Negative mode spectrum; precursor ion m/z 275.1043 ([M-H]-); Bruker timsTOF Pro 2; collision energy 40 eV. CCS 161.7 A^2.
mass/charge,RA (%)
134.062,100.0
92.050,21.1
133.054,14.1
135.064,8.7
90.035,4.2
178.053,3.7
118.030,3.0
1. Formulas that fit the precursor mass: C9H19F3N2O2S (-1.3 ppm), C14H16N2O4 (+2.1 ppm), C11H17FN2O5 (-2.1 ppm); 24 CHNOPSFCl formulas within 10 ppm
2. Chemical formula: C14H16N2O4
3. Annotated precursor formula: C14H15N2O4-
4. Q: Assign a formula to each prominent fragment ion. 178.053 C9H8NO3-; 134.062 C8H8NO-; 133.054 C8H7NO-; 92.050 C6H6N-; 90.035 C6H4N-
5. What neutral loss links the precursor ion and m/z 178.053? C5H7NO
6. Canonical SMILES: C=CCNC(=O)COC(=O)c1cccc(NC(C)=O)c1
